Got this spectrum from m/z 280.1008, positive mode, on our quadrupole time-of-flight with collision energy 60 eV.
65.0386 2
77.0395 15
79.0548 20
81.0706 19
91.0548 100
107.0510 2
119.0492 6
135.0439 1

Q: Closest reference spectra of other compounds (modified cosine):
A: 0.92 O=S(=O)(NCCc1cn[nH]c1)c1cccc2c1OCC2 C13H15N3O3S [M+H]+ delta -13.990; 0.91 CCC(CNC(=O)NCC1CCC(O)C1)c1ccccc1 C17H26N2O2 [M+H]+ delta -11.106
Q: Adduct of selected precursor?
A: [M+H]+
Q: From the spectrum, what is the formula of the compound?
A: C14H17NO3S
Q: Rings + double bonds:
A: 7
Q: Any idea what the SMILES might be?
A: O=S(=O)(NC1CC2CC2C1)c1cccc2c1OCC2
